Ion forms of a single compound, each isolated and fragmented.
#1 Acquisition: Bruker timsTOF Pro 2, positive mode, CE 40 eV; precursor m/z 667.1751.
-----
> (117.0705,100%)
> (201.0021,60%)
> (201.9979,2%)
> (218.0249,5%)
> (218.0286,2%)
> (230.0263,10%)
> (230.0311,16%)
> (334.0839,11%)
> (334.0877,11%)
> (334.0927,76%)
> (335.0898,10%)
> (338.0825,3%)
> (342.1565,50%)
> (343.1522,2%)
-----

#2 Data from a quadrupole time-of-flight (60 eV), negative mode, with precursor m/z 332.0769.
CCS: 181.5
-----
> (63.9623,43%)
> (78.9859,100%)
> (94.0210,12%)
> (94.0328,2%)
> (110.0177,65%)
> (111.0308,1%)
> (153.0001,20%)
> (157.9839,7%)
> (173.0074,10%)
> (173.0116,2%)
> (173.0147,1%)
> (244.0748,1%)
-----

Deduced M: 333.0839 from 667.1751 as [2M+H]+, 333.0842 from 332.0769 as [M-H]-.
Assigned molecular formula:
C17H16FNO3S
What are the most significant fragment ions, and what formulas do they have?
from the [2M+H]+ precursor, 201.0021 C8H6FO3S+
What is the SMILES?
C(=O)(NCC1Cc2ccccc21)c1cc(S(C)(=O)=O)ccc1F
